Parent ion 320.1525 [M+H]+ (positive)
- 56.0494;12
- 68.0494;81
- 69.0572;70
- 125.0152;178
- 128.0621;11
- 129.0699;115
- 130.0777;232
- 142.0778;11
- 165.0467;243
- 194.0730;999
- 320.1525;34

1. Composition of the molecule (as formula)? C17H22ClN3O
2. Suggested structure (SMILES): CC(C)(C)c1nnc(CN2CCCC2c2ccccc2Cl)o1
3. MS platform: Orbitrap ID-X
4. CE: merged NCE 20/30/60
